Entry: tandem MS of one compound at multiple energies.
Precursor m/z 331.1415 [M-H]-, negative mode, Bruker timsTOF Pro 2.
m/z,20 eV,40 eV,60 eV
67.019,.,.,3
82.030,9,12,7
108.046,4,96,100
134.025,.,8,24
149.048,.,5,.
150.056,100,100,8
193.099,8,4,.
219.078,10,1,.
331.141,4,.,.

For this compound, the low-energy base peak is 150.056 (C8H8NO2-) and the high-energy base peak is 108.046 (C6H6NO-).
Formula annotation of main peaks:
150.056 C8H8NO2-; 134.025 C7H4NO2-; 108.046 C6H6NO-; 82.030 C4H4NO-
Formula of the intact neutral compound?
C16H20N4O4
Can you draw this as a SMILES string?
CC(=O)Nc1cccc(OCCNC(=O)NCc2cc(C)on2)c1
